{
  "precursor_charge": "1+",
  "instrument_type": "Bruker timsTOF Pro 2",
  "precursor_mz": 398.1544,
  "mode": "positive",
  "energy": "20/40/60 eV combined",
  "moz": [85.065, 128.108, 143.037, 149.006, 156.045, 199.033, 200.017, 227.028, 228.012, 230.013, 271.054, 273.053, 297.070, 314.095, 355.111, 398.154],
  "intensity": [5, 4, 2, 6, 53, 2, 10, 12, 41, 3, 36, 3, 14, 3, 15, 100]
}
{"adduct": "[M+H]+", "neutral_mass": "397.1460", "precursor_ion": "C21H24N3O3S+", "fragments": "355.111 C19H19N2O3S+, 271.054 C14H11N2O2S+, 228.012 C12H6NO2S+", "formula": "C21H23N3O3S", "rdbe": "12", "groups": "amide, tertiary amine, benzene ring, piperazine, furan, thiazole", "smiles": "c1(-c2nc(C(=O)N3CCN(CC4CCCO4)CC3)cs2)cc2ccccc2o1"}
